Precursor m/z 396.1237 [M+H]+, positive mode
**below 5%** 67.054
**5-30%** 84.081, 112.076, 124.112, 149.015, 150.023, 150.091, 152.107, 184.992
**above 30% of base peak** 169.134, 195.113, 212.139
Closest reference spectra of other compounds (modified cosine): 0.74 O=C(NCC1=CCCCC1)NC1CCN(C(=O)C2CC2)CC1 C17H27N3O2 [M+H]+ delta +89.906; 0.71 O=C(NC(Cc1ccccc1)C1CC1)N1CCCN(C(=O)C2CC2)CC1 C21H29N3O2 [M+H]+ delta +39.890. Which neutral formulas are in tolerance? C19H23Cl2N3O2 (-0.8 ppm), C26H13N5 (-1.7 ppm), C13H17F4N7OS (+3.2 ppm), C19H19F2NO6 (-4.1 ppm); 73 CHNOPSFCl formulas within 5 ppm. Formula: C19H23Cl2N3O2. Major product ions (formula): 212.139 C10H18N3O2+; 195.113 C10H15N2O2+; 184.992 C9H7Cl2+; 169.134 C9H17N2O+; 152.107 C9H14NO+; 150.091 C9H12NO+; 150.023 C9H7Cl+; 112.076 C6H10NO+. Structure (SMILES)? O=C1CC(C2CCCCN2C(=O)NC2CCc3c2ccc(Cl)c3Cl)CN1. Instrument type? Orbitrap ID-X. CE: stepped or merged NCE 15/20/60.
